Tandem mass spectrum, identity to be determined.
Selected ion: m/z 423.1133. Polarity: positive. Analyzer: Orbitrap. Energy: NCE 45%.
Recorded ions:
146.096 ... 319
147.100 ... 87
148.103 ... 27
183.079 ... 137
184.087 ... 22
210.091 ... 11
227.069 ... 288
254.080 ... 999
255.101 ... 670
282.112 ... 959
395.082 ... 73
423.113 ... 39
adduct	[M+H]+
formula	C21H18N4O4S
class	Bipyridines and oligopyridines
smiles	N(c1cncc(-c2ccc3ncc(C(=O)OCC)n3c2)c1)S(=O)(=O)c1ccccc1
